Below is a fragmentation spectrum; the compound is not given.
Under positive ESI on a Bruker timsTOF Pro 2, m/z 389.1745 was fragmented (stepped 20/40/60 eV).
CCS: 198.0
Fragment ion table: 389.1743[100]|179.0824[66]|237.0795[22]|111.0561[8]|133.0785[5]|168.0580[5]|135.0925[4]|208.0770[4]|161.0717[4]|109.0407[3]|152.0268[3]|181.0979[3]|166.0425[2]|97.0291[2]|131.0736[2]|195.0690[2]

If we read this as [M+H]+, the neutral should be 389.1745 - 1.0073 = 388.1672 Da.
Taking C20H25ClN4O2 from the 107 candidates at 10 ppm (+1.6 ppm error, RDBE 10).
Fragment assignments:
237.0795 C12H14ClN2O+, loss of C8H12N2O
179.0824 C9H11N2O2+, loss of C11H15ClN2
168.0580 C9H11ClN+, loss of C11H15N3O2
161.0717 C9H9N2O+, loss of C11H17ClN2O
135.0925 C8H11N2+, loss of C12H15ClN2O2
111.0561 C5H7N2O+, loss of C15H19ClN2O
We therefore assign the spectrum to Cc1ccc(Cl)cc1N1CCN(C(=O)C2CCOC2c2nccn2C)CC1, a compound of formula C20H25ClN4O2.
